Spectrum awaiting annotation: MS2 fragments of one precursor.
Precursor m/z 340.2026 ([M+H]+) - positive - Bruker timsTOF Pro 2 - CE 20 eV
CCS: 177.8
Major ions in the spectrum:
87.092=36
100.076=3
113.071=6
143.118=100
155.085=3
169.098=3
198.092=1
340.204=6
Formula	C20H25N3O2
Smiles	CCC(=O)N1CCN(C(=O)NCCc2cccc3ccccc23)CC1
